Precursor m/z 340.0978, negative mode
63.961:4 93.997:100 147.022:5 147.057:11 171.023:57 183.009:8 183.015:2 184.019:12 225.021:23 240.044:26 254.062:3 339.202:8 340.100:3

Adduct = [M-H]-
Formula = C14H19N3O5S
Fragments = 240.044 C9H10N3O3S-; 171.023 C6H7N2O2S-; 147.057 C8H7N2O-; 93.997 CH4NO2S-; 63.961 O2S-
Smiles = CNS(=O)(=O)c1ccc(C(=O)NC2(C)CC(C)(C)OC2=O)cn1
Instrument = Bruker timsTOF Pro 2
Collision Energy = 40 eV
Ccs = 190.5
